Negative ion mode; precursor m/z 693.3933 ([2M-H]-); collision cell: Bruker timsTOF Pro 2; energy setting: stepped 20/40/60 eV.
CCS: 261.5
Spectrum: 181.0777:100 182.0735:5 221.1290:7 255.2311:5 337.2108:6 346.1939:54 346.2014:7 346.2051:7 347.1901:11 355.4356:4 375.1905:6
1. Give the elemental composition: C19H26FN3O2
2. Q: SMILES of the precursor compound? Cc1ccc(F)cc1NC(=O)CNC(=O)NC(C)C1CC2CCC1C2
3. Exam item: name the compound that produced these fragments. 2-{[(1-{bicyclo[2.2.1]heptan-2-yl}ethyl)carbamoyl]amino}-N-(5-fluoro-2-methylphenyl)acetamide
